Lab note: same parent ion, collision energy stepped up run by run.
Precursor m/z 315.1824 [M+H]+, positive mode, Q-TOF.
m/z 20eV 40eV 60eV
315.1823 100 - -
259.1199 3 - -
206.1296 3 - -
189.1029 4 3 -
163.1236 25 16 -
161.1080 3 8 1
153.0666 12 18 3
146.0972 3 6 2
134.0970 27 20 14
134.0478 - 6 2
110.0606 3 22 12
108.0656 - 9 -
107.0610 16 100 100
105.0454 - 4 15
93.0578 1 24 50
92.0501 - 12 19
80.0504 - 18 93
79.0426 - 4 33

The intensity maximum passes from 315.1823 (C17H23N4O2+) at low energy to 107.0610 (C6H7N2+) at high energy.
Question: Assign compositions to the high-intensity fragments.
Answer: 163.1236 C10H15N2+; 153.0666 C7H9N2O2+; 134.0970 C9H12N+; 110.0606 C6H8NO+; 107.0610 C6H7N2+; 105.0454 C6H5N2+; 93.0578 C6H7N+; 92.0501 C6H6N+
Question: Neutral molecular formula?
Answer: C17H22N4O2
Question: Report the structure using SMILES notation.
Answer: Cc1cc(CCNC(=O)N2CC(C)(C)C2c2ccncc2)on1
